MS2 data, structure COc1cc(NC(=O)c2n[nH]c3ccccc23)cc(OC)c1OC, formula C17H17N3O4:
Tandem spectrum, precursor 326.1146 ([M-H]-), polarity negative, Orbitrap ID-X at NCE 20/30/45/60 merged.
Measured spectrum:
326.1135:100[C17H16N3O4-] 152.0344:92 311.0901:53[C16H13N3O4-] 296.0666:43[C15H10N3O4-] 117.0452:14[C7H5N2-] 137.0111:5 264.0404:4 252.0769:4[C14H10N3O2-] 124.0397:3 109.0163:2 225.0531:2 253.0604:2
